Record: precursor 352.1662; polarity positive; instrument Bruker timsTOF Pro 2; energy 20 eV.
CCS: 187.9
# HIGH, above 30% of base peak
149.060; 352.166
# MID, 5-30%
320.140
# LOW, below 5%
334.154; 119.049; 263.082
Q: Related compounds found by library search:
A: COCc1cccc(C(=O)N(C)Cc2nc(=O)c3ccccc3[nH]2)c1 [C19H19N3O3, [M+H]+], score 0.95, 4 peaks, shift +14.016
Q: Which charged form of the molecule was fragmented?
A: [M+H]+
Q: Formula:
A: C20H21N3O3
Q: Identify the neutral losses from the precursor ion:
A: H2O (water) to 334.154, CH4O (methanol) to 320.140
Q: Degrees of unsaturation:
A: 12
Q: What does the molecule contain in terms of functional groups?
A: amide; methoxy; benzene ring; pyrimidine
Q: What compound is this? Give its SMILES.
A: c1cccc2nc(CN(CC)C(=O)c3cccc(COC)c3)[nH]c(=O)c12
